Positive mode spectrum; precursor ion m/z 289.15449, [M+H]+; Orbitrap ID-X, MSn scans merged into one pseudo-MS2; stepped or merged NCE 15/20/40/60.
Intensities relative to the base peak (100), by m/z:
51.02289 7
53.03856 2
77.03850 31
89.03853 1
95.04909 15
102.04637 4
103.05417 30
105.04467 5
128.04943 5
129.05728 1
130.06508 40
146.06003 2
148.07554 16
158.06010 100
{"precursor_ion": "C16H21N2O3+", "formula": "C16H20N2O3", "rdbe": "8", "smiles": "OC(=O)C(NC(=O)c1ccc2c(ccn2C)c1)C(C)CC"}
